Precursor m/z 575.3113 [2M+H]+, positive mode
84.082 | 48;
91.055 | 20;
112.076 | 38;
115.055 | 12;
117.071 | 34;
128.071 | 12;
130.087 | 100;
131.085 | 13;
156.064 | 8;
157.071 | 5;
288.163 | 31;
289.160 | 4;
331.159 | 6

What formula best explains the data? C17H21NO3
Deduce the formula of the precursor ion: C34H43N2O6+
Interpreted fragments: 288.163 C17H22NO3+, 131.085 C10H11+, 130.087 C6H12NO2+, 128.071 C6H10NO2+, 117.071 C9H9+, 112.076 C6H10NO+, 91.055 C7H7+, 84.082 C5H10N+
Which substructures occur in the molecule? carboxylic acid; amide; benzene ring; pyrrolidine
Which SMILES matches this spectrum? CC1(C(=O)O)CCN(C(=O)CCC=Cc2ccccc2)C1
Which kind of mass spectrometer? Bruker timsTOF Pro 2
Energy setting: 60 eV
Collision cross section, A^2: 239.8
